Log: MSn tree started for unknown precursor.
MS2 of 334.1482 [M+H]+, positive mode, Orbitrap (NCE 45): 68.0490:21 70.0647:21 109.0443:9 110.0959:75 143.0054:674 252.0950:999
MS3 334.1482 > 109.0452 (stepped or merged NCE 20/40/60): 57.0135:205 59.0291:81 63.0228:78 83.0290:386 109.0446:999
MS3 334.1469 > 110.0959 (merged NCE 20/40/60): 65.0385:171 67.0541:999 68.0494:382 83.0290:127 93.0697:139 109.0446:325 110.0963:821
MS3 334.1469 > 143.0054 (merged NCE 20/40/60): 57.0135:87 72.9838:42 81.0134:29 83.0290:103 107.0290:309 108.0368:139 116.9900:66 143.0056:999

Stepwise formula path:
C18H22ClFN3+ -(C11H16ClN3)-> C7H6F+
C18H22ClFN3+ -(C11H10ClFN2)-> C7H12N+
C18H22ClFN3+ -(C11H17N3)-> C7H5ClF+
Q: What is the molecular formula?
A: C18H21ClFN3
Q: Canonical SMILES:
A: Cc1cnn(C2CC3CCC(C2)N3Cc2c(F)cccc2Cl)c1
